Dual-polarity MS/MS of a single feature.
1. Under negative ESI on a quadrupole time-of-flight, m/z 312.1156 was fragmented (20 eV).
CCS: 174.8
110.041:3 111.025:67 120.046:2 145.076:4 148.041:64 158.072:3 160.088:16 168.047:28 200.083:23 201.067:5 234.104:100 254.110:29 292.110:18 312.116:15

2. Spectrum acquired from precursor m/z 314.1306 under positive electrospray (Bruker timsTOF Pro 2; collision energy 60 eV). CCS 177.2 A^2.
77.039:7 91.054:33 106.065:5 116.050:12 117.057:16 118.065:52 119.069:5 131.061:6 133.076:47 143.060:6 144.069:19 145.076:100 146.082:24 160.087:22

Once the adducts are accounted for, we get 313.1229 from 312.1156 as [M-H]-, 313.1233 from 314.1306 as [M+H]+.
1. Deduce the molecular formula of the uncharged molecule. C17H16FN3O2
2. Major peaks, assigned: from the [M-H]- precursor, 254.110 C15H13FN3-, 234.104 C15H12N3-, 168.047 C8H7FNO2-, 148.041 C8H6NO2-, 111.025 C6H4FO-
3. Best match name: 2-(2-fluorophenoxy)-N-[(5-methyl-1H-1,3-benzodiazol-2-yl)methyl]acetamide
4. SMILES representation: Cc1ccc2[nH]c(CNC(=O)COc3ccccc3F)nc2c1
